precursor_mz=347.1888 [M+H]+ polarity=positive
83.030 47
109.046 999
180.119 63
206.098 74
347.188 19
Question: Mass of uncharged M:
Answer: 346.1805
Question: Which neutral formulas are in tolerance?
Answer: C10H25ClF2N8O (+2.1 ppm), C18H23FN4O2 (+2.9 ppm), C14H29ClF2N2O3 (-5.6 ppm); 42 CHNOPSFCl formulas within 10 ppm
Question: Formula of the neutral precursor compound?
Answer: C18H23FN4O2
Question: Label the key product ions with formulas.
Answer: 206.098 C12H13FNO+; 180.119 C11H15FN+; 109.046 C7H6F+
Question: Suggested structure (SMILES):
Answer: CCC(NC(=O)N(Cc1ccccc1F)C1CCC1)c1noc(C)n1
Question: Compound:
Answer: 1-cyclobutyl-1-[(2-fluorophenyl)methyl]-3-[1-(5-methyl-1,2,4-oxadiazol-3-yl)propyl]urea
Question: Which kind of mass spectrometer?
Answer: Bruker timsTOF Pro 2
Question: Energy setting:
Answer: 20/40/60 eV combined
Question: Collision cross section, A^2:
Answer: 178.6
